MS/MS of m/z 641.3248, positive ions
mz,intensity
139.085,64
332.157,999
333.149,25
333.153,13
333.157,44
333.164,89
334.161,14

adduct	[2M+Na]+
formula	C13H22F3N3O2
fragments	139.085 C5H12N2NaO+
smiles	CC(NC(=O)NC(C1CCCC1)C(F)(F)F)C(=O)N(C)C
instrument	Bruker timsTOF Pro 2
collision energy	40 eV
ccs	243.3
